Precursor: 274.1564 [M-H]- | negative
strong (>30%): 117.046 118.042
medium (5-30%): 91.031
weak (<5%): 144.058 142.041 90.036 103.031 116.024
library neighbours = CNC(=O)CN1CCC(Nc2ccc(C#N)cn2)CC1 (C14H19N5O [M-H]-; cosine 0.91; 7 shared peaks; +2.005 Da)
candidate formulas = C15H21N3O2 (+1.1 ppm), C12H22FN3O3 (-3.1 ppm), C10H22ClN7 (+4.2 ppm); 9 CHNOPSFCl formulas within 10 ppm
formula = C15H21N3O2
smiles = c1cc(NC(CO)C(O)C2CCCCC2)ncc1C#N
instrument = Bruker timsTOF Pro 2
collision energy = 60 eV
ccs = 169.2
